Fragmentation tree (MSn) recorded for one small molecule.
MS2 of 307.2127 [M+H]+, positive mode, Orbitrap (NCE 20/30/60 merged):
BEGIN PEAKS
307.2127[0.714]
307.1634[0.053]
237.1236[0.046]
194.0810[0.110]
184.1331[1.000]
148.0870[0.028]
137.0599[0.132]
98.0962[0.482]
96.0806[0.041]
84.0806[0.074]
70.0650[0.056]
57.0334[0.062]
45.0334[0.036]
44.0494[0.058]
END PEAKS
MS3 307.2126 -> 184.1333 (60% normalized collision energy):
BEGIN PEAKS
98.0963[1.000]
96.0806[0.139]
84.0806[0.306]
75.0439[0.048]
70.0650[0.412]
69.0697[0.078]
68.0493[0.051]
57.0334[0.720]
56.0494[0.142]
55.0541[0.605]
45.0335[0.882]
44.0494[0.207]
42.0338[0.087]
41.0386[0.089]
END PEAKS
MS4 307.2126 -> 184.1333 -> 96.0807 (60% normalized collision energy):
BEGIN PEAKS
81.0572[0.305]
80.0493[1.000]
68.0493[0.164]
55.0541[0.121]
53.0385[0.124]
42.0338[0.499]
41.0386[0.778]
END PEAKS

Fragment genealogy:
C16H27N4O2+ -(C6H9N3)-> C10H18NO2+ -(C4H8O2)-> C6H10N+
Chemical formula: C16H26N4O2. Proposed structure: C(C1COCCO1)N1CCCC(N(C)c2ncc(C)cn2)C1.
